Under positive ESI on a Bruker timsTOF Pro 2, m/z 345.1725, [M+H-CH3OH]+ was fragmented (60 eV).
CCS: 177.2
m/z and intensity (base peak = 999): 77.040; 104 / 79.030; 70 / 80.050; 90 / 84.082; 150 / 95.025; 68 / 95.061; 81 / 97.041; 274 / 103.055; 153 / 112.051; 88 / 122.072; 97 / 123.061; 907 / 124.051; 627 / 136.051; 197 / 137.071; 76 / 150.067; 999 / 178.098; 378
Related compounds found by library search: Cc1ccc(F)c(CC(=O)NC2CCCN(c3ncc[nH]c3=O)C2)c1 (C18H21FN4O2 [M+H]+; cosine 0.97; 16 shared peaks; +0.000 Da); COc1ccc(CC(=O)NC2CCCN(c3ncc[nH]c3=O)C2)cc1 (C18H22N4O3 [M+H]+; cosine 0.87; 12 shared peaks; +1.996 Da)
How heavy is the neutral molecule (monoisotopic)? 376.1899
Formula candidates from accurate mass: C18H33Cl2F3 (+0.8 ppm), C11H29FN6O5S (+2.7 ppm), C22H24N4O2 (+4.0 ppm); 67 CHNOPSFCl formulas within 10 ppm
What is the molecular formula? C22H24N4O2
Diagnostic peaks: 77.040 = phenyl
Which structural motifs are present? lactam; methoxy; secondary amine; benzene ring; pyrazole
Structure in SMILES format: COc1cc(-c2ccccc2)ccc1CNC1CCN(c2cnn(C)c2)C1=O
